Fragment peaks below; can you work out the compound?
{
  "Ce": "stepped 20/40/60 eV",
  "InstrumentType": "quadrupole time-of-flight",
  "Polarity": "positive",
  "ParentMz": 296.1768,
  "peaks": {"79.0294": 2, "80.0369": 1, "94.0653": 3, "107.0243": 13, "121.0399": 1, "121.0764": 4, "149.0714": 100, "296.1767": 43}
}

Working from [M+H]+: M = 296.1768 - 1.0073 = 295.1695 Da.
Even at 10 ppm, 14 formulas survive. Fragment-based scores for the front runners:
C15H22FN3O2 -0.3 ppm, 100%
C18H21N3O +3.6 ppm, 100%
C15H25N3OS -7.8 ppm, 100%
Fragment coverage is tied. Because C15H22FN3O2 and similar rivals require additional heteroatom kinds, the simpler C18H21N3O is chosen (+3.6 ppm; RDBE 10).
Fragment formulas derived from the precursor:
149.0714 C8H9N2O+, loss of C10H13N
121.0764 C7H9N2+, loss of C11H13NO
107.0243 C5H3N2O+, loss of C13H19N
Annotation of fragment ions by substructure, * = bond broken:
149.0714 *C(=O)c1cn2c(n1)CCCC2
121.0764 *c1cn2c(n1)CCCC2
Spectrum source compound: O=C(c1cn2c(n1)CCCC2)N1CC(Cc2ccccc2)C1, C18H21N3O.
